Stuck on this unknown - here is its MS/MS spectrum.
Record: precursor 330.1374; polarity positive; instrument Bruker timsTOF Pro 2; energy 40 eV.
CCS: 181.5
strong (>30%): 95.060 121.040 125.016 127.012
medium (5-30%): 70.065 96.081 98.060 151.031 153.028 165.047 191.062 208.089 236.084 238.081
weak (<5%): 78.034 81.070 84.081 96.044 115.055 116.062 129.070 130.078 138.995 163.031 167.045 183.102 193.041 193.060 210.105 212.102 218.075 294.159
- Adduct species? [M+H]+
- Molecular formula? C18H20ClN3O
- Functional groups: urea, benzene ring, pyridine, aryl chloride
- Known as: 2-(4-chlorophenyl)-N-(pyridin-4-yl)azepane-1-carboxamide
- Write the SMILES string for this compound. c1(C2CCCCCN2C(=O)Nc2ccncc2)ccc(Cl)cc1
